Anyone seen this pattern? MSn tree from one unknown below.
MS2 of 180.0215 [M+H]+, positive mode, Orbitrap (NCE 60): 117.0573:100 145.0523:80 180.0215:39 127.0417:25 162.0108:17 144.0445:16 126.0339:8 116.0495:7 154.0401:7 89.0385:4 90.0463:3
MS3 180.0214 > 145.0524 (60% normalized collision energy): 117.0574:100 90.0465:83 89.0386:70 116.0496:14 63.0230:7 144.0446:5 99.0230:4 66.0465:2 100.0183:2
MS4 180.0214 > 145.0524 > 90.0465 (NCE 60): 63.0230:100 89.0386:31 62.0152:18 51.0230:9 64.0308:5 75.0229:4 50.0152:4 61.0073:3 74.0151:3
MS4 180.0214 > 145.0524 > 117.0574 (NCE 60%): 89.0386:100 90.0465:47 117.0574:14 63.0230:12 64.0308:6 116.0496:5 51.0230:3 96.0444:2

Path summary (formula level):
C9H7ClNO+ -(Cl)-> C9H7NO+ -(C2HNO)-> C7H6+
C9H7ClNO+ -(Cl)-> C9H7NO+ -(CO)-> C8H7N+
- Determine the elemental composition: C9H6ClNO
- Compound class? Organoheterocyclic compounds > Quinolines and derivatives > Haloquinolines
- Suggested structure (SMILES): Oc1ccc(Cl)c2cccnc12
- Library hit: 5-CHLORO-8-HYDROXYQUINOLINE
